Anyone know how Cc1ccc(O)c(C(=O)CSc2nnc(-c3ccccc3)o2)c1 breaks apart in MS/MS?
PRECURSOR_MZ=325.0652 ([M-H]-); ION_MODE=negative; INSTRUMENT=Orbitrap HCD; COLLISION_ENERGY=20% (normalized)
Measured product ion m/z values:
177.0119 [1.00]
57.9751 [0.08]
145.0398 [0.05]
46.9955 [0.02] [CH3S-]
